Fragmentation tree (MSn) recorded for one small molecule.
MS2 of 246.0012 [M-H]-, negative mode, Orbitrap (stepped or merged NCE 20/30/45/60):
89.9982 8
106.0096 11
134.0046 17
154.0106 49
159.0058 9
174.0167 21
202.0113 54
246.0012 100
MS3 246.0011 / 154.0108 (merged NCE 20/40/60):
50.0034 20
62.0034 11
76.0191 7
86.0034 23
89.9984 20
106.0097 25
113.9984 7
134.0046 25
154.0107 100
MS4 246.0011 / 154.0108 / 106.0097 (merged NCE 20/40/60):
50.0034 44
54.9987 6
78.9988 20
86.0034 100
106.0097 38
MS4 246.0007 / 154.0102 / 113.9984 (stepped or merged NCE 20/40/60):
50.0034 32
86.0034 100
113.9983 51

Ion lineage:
C9H3F3NO4-, minus C2HFO3 gives C7H2F2NO-, minus CHFO gives C6HFN-
{"formula": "C9H4F3NO4", "smiles": "O=C(O)c1cc2c(C(F)(F)F)cc(=O)[nH]c2o1"}
